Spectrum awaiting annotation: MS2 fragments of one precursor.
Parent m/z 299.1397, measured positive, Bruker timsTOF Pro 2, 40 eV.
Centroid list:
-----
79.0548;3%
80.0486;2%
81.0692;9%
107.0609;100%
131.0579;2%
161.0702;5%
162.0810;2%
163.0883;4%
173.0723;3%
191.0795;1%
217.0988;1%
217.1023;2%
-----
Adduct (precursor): [M+H-H2O]+
Looking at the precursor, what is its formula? C17H19N2O3+
For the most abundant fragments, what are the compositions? 163.0883 C9H11N2O+, 161.0702 C9H9N2O+, 107.0609 C6H7N2+, 81.0692 C6H9+
Which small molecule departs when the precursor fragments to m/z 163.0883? C8H8O2
Give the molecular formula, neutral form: C17H20N2O4
What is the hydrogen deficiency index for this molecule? 9
Write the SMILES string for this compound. CCC(=O)Nc1ccc(NC(=O)C2CC=CCC2C(=O)O)cc1
